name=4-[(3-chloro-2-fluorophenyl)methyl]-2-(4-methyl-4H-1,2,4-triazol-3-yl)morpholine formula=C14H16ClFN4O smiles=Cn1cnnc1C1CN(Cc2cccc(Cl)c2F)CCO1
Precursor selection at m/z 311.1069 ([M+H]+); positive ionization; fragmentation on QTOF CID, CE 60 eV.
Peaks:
strong (>30%): 143.007 [C7H5ClF+]
medium (5-30%): 107.030 [C7H4F+] 108.037 [C7H5F+] 116.991
weak (<5%): 83.030 84.056 [C3H6N3+] 110.072
